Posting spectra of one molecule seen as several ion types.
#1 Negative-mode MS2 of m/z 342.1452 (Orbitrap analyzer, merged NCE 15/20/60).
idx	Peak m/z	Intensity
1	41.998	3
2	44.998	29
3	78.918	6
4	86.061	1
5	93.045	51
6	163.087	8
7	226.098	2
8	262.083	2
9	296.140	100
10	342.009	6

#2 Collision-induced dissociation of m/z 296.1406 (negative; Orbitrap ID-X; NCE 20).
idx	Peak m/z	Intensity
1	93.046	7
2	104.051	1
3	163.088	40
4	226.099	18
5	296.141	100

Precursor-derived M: 297.1470 from 342.1452 as [M+HCOO]-, 297.1479 from 296.1406 as [M-H]-.
MolecularFormula:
C17H19N3O2
Determine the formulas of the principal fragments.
from the [M-H]- precursor, 226.099 C13H12N3O-; 163.088 C9H11N2O-; 93.046 C5H5N2-
Structural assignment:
CC(C)C(=O)Nc1cc(C(=O)NCc2ccccc2)ccn1
